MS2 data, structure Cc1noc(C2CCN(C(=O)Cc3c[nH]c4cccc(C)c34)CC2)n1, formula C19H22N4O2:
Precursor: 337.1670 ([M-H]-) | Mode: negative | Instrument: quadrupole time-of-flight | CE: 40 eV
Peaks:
(152.083 100)
(151.075 83)
(142.066 63)
(150.067 56)
(166.099 28)
(170.061 10)
(144.081 9)
(187.088 8)
(171.069 8)
(122.048 8)
(253.136 8)
(337.167 6)
CCS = 183.0
